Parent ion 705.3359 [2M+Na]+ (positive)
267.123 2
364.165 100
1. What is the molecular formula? C19H23N3O3
2. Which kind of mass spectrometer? Bruker timsTOF Pro 2
3. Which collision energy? stepped 20/40/60 eV
4. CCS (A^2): 262.0
